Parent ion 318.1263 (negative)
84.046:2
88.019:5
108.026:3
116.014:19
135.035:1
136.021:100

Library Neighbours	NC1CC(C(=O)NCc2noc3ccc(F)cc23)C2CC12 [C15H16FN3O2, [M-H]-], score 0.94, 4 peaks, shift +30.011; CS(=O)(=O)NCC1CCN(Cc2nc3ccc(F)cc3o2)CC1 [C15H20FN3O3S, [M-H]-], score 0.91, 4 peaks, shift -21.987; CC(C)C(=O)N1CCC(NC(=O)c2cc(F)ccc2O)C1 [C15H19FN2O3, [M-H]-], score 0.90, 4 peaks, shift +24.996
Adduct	[M-H]-
Neutral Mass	319.1332
Formula	C16H18FN3O3
Fragments	136.021 C7H3FNO-; 116.014 C7H2NO-; 88.019 C6H2N-
Rdbe	9
Groups	amide, lactam, nitrile, benzene ring, aryl fluoride
Name	2-(4-cyano-3-fluorophenoxy)-N-[3-(2-oxopyrrolidin-1-yl)propyl]acetamide
Smiles	C1CCN(CCCNC(=O)COc2ccc(C#N)c(F)c2)C1=O
Instrument	Bruker timsTOF Pro 2
Collision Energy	60 eV
Ccs	174.7
